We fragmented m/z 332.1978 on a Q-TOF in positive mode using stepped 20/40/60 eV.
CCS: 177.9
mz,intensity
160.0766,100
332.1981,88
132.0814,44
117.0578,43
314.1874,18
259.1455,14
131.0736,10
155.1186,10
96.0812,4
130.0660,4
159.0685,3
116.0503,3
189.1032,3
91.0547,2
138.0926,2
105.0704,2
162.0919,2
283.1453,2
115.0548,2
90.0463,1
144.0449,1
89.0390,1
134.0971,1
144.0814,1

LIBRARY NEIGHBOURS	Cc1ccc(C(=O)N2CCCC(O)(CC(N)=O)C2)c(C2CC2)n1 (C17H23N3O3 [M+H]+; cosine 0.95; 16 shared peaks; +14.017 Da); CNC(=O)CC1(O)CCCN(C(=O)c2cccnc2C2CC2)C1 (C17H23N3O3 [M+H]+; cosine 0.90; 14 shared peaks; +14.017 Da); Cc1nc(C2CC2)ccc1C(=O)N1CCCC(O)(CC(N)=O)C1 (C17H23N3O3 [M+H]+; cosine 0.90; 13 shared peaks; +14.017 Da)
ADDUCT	[M+H]+
CANDIDATE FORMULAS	C18H25N3O3 (+2.8 ppm), C11H22FN9O2 (+7.5 ppm), C15H26F5NO (-8.9 ppm); 23 CHNOPSFCl formulas within 10 ppm
FORMULA	C18H25N3O3
FRAGMENTS	314.1874 C18H24N3O2+; 259.1455 C15H19N2O2+; 160.0766 C10H10NO+; 132.0814 C9H10N+; 117.0578 C8H7N+
NEUTRAL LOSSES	H2O (water) to 314.1874
NAME	2-[1-(2-cyclopropyl-6-methylpyridine-3-carbonyl)-3-hydroxypiperidin-3-yl]-N-methylacetamide
SMILES	C(C(=O)NC)C1(O)CCCN(C(=O)c2ccc(C)nc2C2CC2)C1
